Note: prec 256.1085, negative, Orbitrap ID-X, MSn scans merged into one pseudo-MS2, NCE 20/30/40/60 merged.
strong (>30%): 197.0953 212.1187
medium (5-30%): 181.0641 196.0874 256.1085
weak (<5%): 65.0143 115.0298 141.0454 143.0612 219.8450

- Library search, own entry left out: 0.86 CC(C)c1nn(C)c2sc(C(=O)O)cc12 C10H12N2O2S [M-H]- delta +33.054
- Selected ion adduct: [M-H]-
- Candidate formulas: C9H16ClN7 (+0.8 ppm), C14H15N3O2 (-2.5 ppm), C9H15F4N3O (+2.5 ppm); 6 CHNOPSFCl formulas within 5 ppm
- Best-fit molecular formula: C14H15N3O2
- What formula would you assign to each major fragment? 212.1187 C13H14N3-; 197.0953 C12H11N3-; 196.0874 C12H10N3-; 181.0641 C11H7N3-
- Functional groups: carboxylic acid, pyridine, pyrazole
- Predicted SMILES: Cn1nc(C2CC2)c2c(C(=O)O)cc(C3CC3)nc21
- Which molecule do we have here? 3,6-Dicyclopropyl-1-methyl-1H-pyrazolo[3,4-b]pyridine-4-carboxylic acid
